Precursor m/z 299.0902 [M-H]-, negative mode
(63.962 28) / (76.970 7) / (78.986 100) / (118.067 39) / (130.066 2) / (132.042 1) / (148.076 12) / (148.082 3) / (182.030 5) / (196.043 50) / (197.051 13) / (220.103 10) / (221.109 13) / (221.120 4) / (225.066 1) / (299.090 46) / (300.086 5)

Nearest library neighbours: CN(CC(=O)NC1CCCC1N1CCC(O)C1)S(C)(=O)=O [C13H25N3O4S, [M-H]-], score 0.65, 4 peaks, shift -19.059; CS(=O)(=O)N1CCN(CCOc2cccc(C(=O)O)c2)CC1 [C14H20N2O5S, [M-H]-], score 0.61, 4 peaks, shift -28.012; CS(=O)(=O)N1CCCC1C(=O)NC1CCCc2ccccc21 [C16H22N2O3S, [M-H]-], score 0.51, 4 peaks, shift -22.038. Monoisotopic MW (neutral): 300.0966. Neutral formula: C13H20N2O2S2. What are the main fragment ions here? 196.043 C9H10NO2S-; 118.067 C8H8N-; 78.986 CH3O2S-. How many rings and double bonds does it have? 5. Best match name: N-{2-methyl-3-[(thiomorpholin-4-yl)methyl]phenyl}methanesulfonamide. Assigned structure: C1CSCCN1Cc1cccc(NS(C)(=O)=O)c1C. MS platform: Bruker timsTOF Pro 2. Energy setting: 40 eV. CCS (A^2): 175.2.
